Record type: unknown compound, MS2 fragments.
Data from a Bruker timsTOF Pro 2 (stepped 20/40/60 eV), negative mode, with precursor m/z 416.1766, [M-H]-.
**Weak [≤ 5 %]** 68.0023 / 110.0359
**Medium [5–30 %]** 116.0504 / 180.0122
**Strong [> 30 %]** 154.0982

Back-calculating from [M-H]-, 416.1766 + 1.0073 yields a neutral mass of 417.1839 Da.
How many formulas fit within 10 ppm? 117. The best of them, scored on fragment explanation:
C20H24F5N3O -0.2 ppm, 100%
C18H21F2N9O +0.4 ppm, 100%
C20H33ClNO4P +0.7 ppm, 100%
C20H27N5O3S +1.0 ppm, 100%
C15H22F3N9O2 -2.3 ppm, 100%
Tied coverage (C20H27N5O3S / C20H24F5N3O). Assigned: C20H27N5O3S | +1.0 ppm | RDBE 10
Identify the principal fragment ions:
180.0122 C8H6NO2S-, loss of C12H20N4O
154.0982 C7H12N3O-, loss of C13H14N2O2S
116.0504 C8H6N-, loss of C12H20N4O3S
The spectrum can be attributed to 5-cyano-N-(1-{5-[(diethylamino)methyl]-1,2,4-oxadiazol-3-yl}cyclopentyl)-2-methylbenzene-1-sulfonamide, C20H27N5O3S, C(C)N(CC)Cc1nc(C2(NS(=O)(=O)c3cc(C#N)ccc3C)CCCC2)no1.
